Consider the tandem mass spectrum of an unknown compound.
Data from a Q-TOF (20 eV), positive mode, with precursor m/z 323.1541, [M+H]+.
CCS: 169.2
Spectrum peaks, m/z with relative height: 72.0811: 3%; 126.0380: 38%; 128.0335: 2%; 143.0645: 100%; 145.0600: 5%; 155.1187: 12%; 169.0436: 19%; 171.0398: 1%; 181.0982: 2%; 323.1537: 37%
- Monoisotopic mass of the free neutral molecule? 322.1463
- Best-matching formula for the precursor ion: C15H23N4O2S+
- Main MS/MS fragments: 169.0436 C7H9N2OS+; 143.0645 C6H11N2S+; 126.0380 C6H8NS+
- Lost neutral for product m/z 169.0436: C8H14N2O
- Molecular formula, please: C15H22N4O2S
- Report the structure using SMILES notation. CCc1nc(CNC(=O)NCC2CC(=O)N(C3CC3)C2)cs1
